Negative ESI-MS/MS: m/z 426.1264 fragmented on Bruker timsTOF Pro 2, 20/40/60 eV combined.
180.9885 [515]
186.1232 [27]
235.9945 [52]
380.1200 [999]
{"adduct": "[M+HCOO]-", "formula": "C18H24ClN3O2S", "fragments": "380.1200 C18H23ClN3O2S-, 235.9945 C11H7ClNOS-, 180.9885 C9H6ClS-", "smiles": "Cc1c(CNC(=O)N2CCN(CC(C)O)CC2)sc2ccc(Cl)cc12"}
